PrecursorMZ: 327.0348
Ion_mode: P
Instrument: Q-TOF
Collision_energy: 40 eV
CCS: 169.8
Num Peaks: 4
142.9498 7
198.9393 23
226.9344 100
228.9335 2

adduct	[M+H]+
formula	C13H15BrN2O3
groups	amide; primary amine; benzene ring; pyrrolidine; aryl bromide
smiles	NCC1CCN(C(=O)c2cc(Br)c3c(c2)OCO3)C1
